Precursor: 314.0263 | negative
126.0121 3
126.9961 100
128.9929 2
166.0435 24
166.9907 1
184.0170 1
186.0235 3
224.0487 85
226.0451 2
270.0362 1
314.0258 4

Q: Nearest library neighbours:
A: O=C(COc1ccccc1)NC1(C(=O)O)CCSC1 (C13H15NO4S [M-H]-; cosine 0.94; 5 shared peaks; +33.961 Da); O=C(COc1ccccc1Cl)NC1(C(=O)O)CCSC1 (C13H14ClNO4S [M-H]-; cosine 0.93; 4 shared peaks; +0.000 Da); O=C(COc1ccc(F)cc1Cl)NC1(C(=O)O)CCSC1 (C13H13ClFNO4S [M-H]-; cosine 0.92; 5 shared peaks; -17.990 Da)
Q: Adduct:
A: [M-H]-
Q: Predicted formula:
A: C13H14ClNO4S
Q: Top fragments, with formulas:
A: 224.0487 C11H11ClNO2-; 186.0235 C7H8NO3S-; 166.0435 C9H9ClN-; 126.9961 C6H4ClO-
Q: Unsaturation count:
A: 7
Q: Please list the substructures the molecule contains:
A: carboxylic acid; amide; thioether; benzene ring; aryl chloride
Q: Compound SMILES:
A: O=C(COc1ccc(Cl)cc1)NC1(C(=O)O)CCSC1
Q: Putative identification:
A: 3-[2-(4-chlorophenoxy)acetamido]thiolane-3-carboxylic acid
Q: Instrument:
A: Bruker timsTOF Pro 2
Q: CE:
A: stepped 20/40/60 eV
Q: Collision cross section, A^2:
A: 172.9
